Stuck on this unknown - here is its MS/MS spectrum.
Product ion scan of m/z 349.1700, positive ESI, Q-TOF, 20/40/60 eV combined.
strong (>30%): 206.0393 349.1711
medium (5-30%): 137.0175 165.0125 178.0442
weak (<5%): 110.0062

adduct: [M+H]+
formula: C17H24N4O2S
smiles: COCC1CCCCN(C(=O)c2sc3nc(C)nc(N)c3c2C)C1
